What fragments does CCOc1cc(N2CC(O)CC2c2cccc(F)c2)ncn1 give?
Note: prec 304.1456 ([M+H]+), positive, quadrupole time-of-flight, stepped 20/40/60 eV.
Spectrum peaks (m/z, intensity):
peak_mz: [82.028,110.024,127.054,146.053,147.060,154.061,159.061,185.064,186.071,214.066,276.115,304.146]
intensity: [8,7,8,8,7,18,4,6,5,6,36,100]
ion: ["C4H4NO+",null,"C10H7+","C10H7F+","C10H8F+","C6H8N3O2+",null,null,null,null,"C14H15FN3O2+","C16H19FN3O2+"]
Ion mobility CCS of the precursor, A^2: 167.4
